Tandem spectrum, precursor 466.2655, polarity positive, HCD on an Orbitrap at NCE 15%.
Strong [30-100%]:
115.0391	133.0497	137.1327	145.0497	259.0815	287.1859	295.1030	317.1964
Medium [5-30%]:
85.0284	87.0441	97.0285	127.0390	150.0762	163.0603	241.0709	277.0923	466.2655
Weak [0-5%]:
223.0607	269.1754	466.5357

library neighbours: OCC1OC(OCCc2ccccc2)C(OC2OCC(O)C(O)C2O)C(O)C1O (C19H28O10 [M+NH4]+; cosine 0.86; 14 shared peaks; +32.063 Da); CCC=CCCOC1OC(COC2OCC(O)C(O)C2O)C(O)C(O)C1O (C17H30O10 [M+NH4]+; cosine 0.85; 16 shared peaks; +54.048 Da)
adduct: [M+NH4]+
neutral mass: 448.2308
candidate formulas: C23H30F6N2 (+0.8 ppm), C13H34FN8O6P (-1.4 ppm), C23H39ClFO3P (+1.6 ppm), C14H35F2N8O2PS (+1.6 ppm), C21H36O10 (+1.8 ppm); 71 CHNOPSFCl formulas within 5 ppm
formula: C21H36O10
precursor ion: C21H40NO10+
fragments: 317.1964 C16H29O6+; 295.1030 C11H19O9+; 287.1859 C15H27O5+; 259.0815 C11H15O7+; 145.0497 C6H9O4+; 137.1327 C10H17+; 133.0497 C5H9O4+; 115.0391 C5H7O3+
smiles: CC1(C)C2CCC(COC3OC(COC4OCC(O)(CO)C4O)C(O)C(O)C3O)C1C2
